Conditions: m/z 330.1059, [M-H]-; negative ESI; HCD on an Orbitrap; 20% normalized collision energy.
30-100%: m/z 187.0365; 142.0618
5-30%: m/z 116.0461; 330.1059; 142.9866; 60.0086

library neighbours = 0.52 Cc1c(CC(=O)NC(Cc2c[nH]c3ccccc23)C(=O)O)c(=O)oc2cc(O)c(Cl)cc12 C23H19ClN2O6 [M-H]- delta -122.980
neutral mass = 331.1137
formula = C12H21N5O2S2
fragments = 187.0365 C7H11N2S2-, 142.0618 C5H8N3O2-, 116.0461 C3H6N3O2-
class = Thiazoles
name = Axid Ar
smiles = C(CNC(=C[N+](=O)[O-])NC)SCc1csc(CN(C)C)n1
